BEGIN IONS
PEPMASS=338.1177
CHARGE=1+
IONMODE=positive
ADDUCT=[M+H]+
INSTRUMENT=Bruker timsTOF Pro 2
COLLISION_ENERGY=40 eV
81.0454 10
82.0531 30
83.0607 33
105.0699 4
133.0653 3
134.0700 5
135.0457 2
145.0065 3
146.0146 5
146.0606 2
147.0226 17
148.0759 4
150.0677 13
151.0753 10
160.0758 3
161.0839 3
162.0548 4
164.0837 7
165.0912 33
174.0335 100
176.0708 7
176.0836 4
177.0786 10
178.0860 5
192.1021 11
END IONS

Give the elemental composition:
C15H19N3O4S
What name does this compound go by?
6,7-dimethoxy-2-[(1-methyl-1H-pyrazol-5-yl)sulfonyl]-1,2,3,4-tetrahydroisoquinoline
Tentative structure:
COc1cc2c(cc1OC)CN(S(=O)(=O)c1ccnn1C)CC2
